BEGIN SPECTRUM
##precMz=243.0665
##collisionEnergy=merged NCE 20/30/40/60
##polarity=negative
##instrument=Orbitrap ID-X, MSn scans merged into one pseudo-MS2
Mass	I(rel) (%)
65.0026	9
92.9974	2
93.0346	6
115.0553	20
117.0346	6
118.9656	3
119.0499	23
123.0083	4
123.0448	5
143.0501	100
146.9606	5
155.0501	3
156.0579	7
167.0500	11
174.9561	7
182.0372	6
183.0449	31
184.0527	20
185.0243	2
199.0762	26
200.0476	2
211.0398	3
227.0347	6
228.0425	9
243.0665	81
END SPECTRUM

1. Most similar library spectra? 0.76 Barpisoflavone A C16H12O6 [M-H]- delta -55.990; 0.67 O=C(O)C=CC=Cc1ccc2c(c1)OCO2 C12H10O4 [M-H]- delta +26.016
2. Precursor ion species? [M-H]-
3. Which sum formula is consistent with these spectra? C14H12O4
4. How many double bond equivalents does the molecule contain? 9
5. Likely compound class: Phenylpropanoids and polyketides > Kavalactones
6. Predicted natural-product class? Shikimates and Phenylpropanoids > Styrylpyrones
7. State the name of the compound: 6-[2-(4-Hydroxyphenyl)ethenyl]-4-methoxypyran-2-one
8. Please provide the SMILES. COc1cc(C=Cc2ccc(O)cc2)oc(=O)c1
9. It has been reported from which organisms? Alpinia roxburghii, Alpinia blepharocalyx
